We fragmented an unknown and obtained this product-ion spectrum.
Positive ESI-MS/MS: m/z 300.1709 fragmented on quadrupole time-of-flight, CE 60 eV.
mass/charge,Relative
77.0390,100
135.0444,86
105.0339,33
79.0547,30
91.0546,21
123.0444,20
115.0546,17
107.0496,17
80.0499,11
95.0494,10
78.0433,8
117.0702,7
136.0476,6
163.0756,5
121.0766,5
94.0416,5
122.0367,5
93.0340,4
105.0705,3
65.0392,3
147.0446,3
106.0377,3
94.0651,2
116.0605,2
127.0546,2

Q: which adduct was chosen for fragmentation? [M+H]+
Molecular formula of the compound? C17H21N3O2
Elucidated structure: O1CCCOc2cccc(CNCc3cnc(C)nc3C)c21
